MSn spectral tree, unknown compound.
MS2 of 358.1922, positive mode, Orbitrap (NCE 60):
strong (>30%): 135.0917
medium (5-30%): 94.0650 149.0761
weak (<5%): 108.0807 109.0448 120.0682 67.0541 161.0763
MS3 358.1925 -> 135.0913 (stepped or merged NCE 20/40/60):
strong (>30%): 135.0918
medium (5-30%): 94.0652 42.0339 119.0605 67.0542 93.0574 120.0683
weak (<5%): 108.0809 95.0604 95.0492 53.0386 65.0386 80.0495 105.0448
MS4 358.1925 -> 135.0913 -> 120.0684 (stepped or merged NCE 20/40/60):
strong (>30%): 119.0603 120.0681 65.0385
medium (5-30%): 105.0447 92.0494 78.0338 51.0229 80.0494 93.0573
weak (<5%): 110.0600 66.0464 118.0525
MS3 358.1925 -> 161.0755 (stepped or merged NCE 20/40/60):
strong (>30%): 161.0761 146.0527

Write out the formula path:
C20H25FN3O2+ -(C12H14FNO2)-> C8H11N2+ -(CH3)-> C7H8N2+
C20H25FN3O2+ -(C9H15N3O2)-> C11H10F+
Adduct: [M+H]+
Formula: C20H24FN3O2
Smiles: Cn1cc2c(n1)CCCC2NC(=O)C1(c2cccc(F)c2)CCOCC1
